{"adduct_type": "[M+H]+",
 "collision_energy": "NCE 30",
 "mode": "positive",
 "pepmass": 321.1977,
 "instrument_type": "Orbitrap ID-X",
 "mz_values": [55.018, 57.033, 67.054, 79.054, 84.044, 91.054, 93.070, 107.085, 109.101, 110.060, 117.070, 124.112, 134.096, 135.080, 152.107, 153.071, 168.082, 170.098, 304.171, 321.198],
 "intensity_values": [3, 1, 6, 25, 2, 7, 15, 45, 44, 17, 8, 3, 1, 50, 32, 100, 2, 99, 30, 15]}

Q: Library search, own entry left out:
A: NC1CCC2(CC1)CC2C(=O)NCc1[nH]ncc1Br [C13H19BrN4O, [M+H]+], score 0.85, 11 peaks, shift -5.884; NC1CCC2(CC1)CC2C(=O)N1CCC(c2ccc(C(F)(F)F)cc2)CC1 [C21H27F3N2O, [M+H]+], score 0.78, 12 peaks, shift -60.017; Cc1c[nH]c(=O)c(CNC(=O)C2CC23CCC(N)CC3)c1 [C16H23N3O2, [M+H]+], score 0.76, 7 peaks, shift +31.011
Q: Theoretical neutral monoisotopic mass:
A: 320.1900
Q: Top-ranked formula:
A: C18H25FN2O2
Q: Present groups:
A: amide, methoxy, primary amine, benzene ring, aryl fluoride
Q: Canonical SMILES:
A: COc1ccc(F)cc1CCNC(=O)C1CC12CCC(N)CC2
